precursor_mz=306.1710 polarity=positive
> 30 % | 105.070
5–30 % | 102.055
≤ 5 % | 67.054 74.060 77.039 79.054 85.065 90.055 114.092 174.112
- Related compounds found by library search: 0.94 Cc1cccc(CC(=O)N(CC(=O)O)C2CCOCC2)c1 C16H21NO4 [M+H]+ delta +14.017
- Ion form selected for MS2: [M+H]+
- Formula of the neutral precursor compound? C17H23NO4
- What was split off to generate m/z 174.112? C9H8O
- Report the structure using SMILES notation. COC(=O)CN(C(=O)Cc1ccccc1C)C1CCOCC1
- MS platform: Bruker timsTOF Pro 2
- Energy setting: 40 eV
- Collision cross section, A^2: 172.0
